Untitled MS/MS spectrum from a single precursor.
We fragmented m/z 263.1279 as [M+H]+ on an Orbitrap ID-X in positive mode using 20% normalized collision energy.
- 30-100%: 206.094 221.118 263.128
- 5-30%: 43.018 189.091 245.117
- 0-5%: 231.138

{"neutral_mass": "262.1205", "precursor_ion": "C15H19O4+", "fragments": "245.117 C15H17O3+, 221.118 C13H17O3+, 206.094 C12H14O3+, 189.091 C12H13O2+, 43.018 C2H3O+", "neutral_losses": "H2O (water) to 245.117; C3H6O2 (C3H6O2 (methyl acetate or propionic acid)) to 189.091", "formula": "C15H18O4", "rdbe": "7", "class": "Lipids and lipid-like molecules > Prenol lipids > Terpene lactones", "np_class": "Terpenoids; Sesquiterpenoids", "groups": "lactone, ketone, alcohol", "smiles": "C1(=O)OC2CC(C)C3=CC(=O)C(O)C3(C)CC2C1=C", "name": "1-Dehydroperuvinine", "reported_from": "Parthenium tomentosum"}
